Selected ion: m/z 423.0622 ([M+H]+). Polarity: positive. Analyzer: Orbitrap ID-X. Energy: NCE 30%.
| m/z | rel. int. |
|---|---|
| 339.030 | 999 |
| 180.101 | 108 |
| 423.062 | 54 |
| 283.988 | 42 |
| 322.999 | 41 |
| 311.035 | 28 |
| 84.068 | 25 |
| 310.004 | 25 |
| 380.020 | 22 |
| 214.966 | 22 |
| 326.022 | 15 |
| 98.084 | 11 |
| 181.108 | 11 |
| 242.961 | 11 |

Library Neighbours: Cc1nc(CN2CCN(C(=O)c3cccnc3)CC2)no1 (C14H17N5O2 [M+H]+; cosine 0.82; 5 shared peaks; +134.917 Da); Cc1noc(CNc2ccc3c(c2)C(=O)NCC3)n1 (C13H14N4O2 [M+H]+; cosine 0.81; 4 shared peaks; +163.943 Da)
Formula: C18H16Cl2N4O4
Fragments: 339.030 C15H13Cl2N2O3+, 283.988 C12H8Cl2NO3+, 180.101 C8H12N4O+
Smiles: Cc1nonc1CN1CCN(C(=O)c2cc(=O)c3cc(Cl)cc(Cl)c3o2)CC1
